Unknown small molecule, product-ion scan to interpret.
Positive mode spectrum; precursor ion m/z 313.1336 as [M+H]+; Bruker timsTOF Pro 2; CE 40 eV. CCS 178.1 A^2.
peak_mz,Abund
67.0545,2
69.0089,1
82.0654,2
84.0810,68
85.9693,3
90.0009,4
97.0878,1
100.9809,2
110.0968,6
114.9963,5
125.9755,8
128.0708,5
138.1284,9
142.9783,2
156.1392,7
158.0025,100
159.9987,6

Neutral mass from [M+H]+: 313.1336 - 1.0073 = 312.1263 Da.
10 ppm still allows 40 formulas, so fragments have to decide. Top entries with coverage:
C13H20N4O3S +2.3 ppm, 100%
C11H25N2O4PS -3.0 ppm, 96%
C10H18F2N4O5 +5.8 ppm, 95%
C15H21ClN2O3 +7.2 ppm, 95%
Most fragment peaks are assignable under C13H20N4O3S, so it is kept (+2.3 ppm, RDBE 6).
Interpreting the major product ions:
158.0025 C4H4N3O2S+, loss of C9H17NO
156.1392 C9H18NO+, loss of C4H3N3O2S
138.1284 C9H16N+, loss of C4H5N3O3S
125.9755 C3N3OS+, loss of C10H21NO2
114.9963 C3H3N2OS+, loss of C10H18N2O2
110.0968 C7H12N+, loss of C6H9N3O3S
84.0810 C5H10N+, loss of C8H11N3O3S; tetrahydropyridinium (piperidine type)
Annotation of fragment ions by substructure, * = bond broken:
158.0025 *C(=O)Nc1nnc(OC)s1
156.1392 *N1CCC(OC2CCC2)CC1
125.9755 *C(=O)Nc1nnc(*)s1
114.9963 *c1nnc(OC)s1
Our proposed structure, COc1nnc(NC(=O)N2CCC(OC3CCC3)CC2)s1, matches the formula C13H20N4O3S.
